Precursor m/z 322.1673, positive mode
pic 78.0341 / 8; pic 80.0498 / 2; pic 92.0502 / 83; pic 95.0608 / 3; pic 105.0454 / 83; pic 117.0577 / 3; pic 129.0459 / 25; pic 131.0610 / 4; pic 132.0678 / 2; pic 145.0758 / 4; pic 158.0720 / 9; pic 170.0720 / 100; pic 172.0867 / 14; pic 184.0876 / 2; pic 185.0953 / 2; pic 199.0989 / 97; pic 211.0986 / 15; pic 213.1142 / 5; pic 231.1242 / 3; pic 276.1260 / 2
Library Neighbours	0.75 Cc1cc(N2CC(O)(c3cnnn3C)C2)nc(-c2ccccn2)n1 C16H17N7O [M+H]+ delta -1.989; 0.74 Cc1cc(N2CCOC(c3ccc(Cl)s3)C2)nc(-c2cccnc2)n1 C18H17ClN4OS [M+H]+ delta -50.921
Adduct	[M+H]+
Formula	C18H19N5O
Precursor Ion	C18H20N5O+
Groups	alcohol, pyridine, pyrimidine
Smiles	Cc1cc(N(CCO)Cc2cccnc2)nc(-c2ccccn2)n1
Name	2-{[6-methyl-2-(pyridin-2-yl)pyrimidin-4-yl][(pyridin-3-yl)methyl]amino}ethan-1-ol
Instrument	Bruker timsTOF Pro 2
Collision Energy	60 eV
